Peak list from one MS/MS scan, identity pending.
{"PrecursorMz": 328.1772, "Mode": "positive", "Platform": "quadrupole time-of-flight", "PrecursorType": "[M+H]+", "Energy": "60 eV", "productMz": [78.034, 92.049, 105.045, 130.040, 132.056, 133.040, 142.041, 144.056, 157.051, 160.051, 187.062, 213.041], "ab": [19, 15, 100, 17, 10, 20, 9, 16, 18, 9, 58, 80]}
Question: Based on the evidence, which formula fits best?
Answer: C17H21N5O2
Question: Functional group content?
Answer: pyridine, imidazole, pyrimidine
Question: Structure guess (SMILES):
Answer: CCCCn1c(-c2ccccn2)nc2c1c(=O)[nH]c(=O)n2CCC
Question: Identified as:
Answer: 7-butyl-3-propyl-8-(pyridin-2-yl)-2,3,6,7-tetrahydro-1H-purine-2,6-dione
